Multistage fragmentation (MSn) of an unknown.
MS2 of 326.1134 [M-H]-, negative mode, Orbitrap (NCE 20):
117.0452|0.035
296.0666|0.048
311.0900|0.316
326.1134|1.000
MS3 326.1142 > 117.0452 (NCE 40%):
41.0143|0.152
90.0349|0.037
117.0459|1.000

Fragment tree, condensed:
C17H16N3O4- -(C10H11NO4)-> C7H5N2-
- Molecular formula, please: C17H17N3O4
- Translate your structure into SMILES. c1(C(=O)Nc2cc(OC)c(OC)c(OC)c2)n[nH]c2ccccc12
